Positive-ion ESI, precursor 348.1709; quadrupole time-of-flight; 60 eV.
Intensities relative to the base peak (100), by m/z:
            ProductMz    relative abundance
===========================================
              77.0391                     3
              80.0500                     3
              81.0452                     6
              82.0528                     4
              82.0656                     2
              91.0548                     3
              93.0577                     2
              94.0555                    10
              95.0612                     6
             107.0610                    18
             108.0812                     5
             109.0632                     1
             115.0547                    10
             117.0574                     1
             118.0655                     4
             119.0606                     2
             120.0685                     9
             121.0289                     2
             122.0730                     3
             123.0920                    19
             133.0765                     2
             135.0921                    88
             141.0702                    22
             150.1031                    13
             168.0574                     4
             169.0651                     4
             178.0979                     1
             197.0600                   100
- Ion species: [M+H]+
- What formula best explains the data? C21H21N3O2
- Putative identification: N-({5H,6H,7H,8H-imidazo[1,2-a]pyridin-3-yl}methyl)-2-phenoxybenzamide
- SMILES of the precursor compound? O=C(NCc1cnc2n1CCCC2)c1ccccc1Oc1ccccc1
